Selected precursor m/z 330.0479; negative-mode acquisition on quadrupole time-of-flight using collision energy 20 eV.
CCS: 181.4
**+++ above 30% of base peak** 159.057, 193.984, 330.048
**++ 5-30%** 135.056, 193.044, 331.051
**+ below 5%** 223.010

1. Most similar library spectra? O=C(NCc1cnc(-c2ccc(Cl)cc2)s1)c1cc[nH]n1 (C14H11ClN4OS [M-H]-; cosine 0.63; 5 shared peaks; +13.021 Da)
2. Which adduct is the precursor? [M-H]-
3. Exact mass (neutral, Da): 331.0546
4. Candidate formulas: C16H14ClN3OS (+1.7 ppm), C12H13NO10 (+3.7 ppm), C14H10FN5O2S (+3.8 ppm), C9H16ClF5NO2P (+7.4 ppm), C13H14FNO6S (+7.8 ppm); 84 CHNOPSFCl formulas within 10 ppm
5. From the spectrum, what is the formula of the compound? C16H14ClN3OS
6. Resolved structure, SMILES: c1nc(-c2ccc(Cl)cc2)sc1CNC(=O)CC1(C#N)CC1
